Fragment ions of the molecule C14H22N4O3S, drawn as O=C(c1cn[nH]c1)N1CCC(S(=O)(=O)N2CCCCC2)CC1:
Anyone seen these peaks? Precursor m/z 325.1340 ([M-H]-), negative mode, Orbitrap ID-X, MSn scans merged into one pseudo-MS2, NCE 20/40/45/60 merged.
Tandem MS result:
strong (>30%): 63.962 [O2S-] 148.044 [C5H10NO2S-] 176.083 [C9H10N3O-] 178.099 [C9H12N3O-] 325.134 [C14H21N4O3S-]
medium (5-30%): 41.998 [CNO-] 64.970 [HO2S-] 122.036 [C5H4N3O-]
